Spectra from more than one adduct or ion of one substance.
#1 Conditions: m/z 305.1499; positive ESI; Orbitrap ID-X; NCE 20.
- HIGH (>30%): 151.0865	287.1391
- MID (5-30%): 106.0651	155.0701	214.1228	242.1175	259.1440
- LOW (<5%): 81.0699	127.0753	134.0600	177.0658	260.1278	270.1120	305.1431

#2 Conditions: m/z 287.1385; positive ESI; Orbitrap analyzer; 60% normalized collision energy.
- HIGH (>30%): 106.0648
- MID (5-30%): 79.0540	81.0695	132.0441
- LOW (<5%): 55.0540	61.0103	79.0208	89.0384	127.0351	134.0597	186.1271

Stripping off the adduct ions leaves 304.1426 from 305.1499 as [M+H]+, 304.1418 from 287.1385 as [M+H-H2O]+.
FORMULA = C16H20N2O4
FRAGMENTS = from the [M+H-H2O]+ precursor, 132.0441 C8H6NO+, 106.0648 C7H8N+, 81.0695 C6H9+, 79.0540 C6H7+, 55.0540 C4H7+
SMILES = NC(=O)Cc1ccc(NC(=O)C2CCCC(C(=O)O)C2)cc1
